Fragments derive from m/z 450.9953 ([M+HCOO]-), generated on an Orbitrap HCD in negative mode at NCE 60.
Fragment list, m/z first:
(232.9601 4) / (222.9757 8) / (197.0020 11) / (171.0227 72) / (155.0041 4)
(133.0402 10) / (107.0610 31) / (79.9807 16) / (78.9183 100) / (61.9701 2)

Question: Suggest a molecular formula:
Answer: C17H15BrN2O3S
Question: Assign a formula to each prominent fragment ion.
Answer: 222.9757 C10H8BrO-, 197.0020 C7H5N2O3S-, 171.0227 C6H7N2O2S-, 79.9807 H2NO2S-, 78.9183 Br-
Question: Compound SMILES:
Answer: c1ccc(S(N)(=O)=O)cc1NC(=O)C1C2Cc3c(Br)cccc3C21
